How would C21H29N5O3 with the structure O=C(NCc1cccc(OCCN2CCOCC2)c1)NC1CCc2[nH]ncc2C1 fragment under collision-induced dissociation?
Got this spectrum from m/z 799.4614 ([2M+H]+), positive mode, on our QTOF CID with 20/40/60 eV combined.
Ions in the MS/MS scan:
dominant (over 30%):
400.2349 [C21H30N5O3+]
intermediate (5 to 30%):
220.1337 [C13H18NO2+]
minor (up to 5%):
263.1413; 237.1635
